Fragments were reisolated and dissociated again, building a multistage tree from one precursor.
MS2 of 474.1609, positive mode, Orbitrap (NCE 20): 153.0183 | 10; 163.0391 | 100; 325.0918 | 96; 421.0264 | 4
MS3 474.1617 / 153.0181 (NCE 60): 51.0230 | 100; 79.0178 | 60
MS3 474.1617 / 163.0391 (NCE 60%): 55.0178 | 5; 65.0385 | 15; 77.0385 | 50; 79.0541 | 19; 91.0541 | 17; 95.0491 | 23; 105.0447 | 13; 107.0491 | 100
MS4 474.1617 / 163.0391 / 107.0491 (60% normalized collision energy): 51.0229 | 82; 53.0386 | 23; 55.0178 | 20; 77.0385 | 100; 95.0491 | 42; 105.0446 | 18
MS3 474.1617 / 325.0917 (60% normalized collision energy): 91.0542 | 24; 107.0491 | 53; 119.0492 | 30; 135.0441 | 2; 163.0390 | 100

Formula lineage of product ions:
C20H28NO12+, minus C13H23NO8 gives C7H5O4+
C20H28NO12+, minus C11H21NO9 gives C9H7O3+, minus C2O2 gives C7H7O+
C20H28NO12+, minus C5H11NO4 gives C15H17O8+
Which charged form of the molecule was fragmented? [M+NH4]+. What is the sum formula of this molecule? C20H24O12. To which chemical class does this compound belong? Phenylpropanoids and polyketides > Coumarins and derivatives > Coumarin glycosides. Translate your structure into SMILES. C(OC1OCC(O)(CO)C1O)C1OC(Oc2ccc3ccc(=O)oc3c2)C(O)C(O)C1O. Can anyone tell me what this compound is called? apiosylskimmin.
